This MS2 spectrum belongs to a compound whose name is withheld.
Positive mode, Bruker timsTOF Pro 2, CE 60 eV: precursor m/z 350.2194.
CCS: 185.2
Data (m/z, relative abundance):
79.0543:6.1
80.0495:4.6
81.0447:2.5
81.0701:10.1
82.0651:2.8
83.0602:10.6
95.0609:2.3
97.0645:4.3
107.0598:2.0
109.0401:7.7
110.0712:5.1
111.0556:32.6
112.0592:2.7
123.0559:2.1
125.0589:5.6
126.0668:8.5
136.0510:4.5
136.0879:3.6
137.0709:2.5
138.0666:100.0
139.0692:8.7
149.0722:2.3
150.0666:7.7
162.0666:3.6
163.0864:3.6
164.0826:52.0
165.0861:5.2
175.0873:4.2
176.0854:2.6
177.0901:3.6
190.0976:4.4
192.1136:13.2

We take [M+H]+, so the intact neutral weighs 350.2194 - 1.0073 = 349.2121 Da.
With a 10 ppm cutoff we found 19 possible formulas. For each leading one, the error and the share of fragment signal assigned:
C17H27N5O3 +2.1 ppm, 98%
C15H24FN9 -5.0 ppm, 80%
C22H27N3O -9.4 ppm, 94%
Fragments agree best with C17H27N5O3, which has 7 rings plus double bonds and a +2.1 ppm error.
Reading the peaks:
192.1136 C10H14N3O+, loss of C7H14N2O2
164.0826 C8H10N3O+, loss of C9H18N2O2
150.0666 C7H8N3O+, loss of C10H20N2O2
138.0666 C6H8N3O+, loss of C11H20N2O2
126.0668 C5H8N3O+, loss of C12H20N2O2
111.0556 C5H7N2O+, loss of C12H21N3O2
109.0401 C5H5N2O+, loss of C12H23N3O2
83.0602 C4H7N2+, loss of C13H21N3O3
81.0701 C6H9+, loss of C11H19N5O3
Which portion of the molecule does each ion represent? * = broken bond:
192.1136 *C1CCN(c2nccn(C)c2=O)CC1
126.0668 *N(*)c1nccn(C)c1=O
111.0556 *c1nccn(C)c1=O
109.0401 *c1nccn(C)c1=O
Everything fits 1-[1-(4-methyl-3-oxo-3,4-dihydropyrazin-2-yl)piperidin-4-yl]-3-[2-(oxolan-2-yl)ethyl]urea, C17H27N5O3, SMILES Cn1ccnc(N2CCC(NC(=O)NCCC3CCCO3)CC2)c1=O.
